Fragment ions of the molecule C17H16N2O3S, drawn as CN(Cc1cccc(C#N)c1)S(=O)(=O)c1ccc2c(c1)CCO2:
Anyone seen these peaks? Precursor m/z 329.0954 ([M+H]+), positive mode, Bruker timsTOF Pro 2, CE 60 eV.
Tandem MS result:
65.0389  14 C5H5+ | 77.0384  6 C6H5+ | 79.0541  3 C6H7+ | 89.0386  26 C7H5+ | 91.0543  100 C7H7+ | 107.0497  9 C7H7O+ | 116.0498  37 C8H6N+ | 119.0495  54 C8H7O+ | 133.0653  3 | 135.0447  15
Collision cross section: 171.6
